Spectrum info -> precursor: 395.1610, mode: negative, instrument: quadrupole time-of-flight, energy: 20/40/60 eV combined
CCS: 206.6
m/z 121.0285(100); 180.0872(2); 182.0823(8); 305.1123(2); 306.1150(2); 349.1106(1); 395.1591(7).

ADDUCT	[M-H]-
FORMULA	C22H24N2O5
SMILES	COc1ccc(C)cc1N1CC(C(=O)N2CCOc3cc(O)ccc3C2)CC1=O
